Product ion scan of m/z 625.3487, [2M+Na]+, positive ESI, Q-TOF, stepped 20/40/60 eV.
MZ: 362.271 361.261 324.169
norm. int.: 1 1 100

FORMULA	C17H23N3O2
PRECURSOR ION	C34H46N6NaO4+
FRAGMENTS	324.169 C17H23N3NaO2+
